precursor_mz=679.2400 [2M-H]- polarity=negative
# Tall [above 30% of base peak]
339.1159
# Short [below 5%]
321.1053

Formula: C19H17FN2O3
Instrument: Bruker timsTOF Pro 2
Collision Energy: 40 eV
Ccs: 239.3
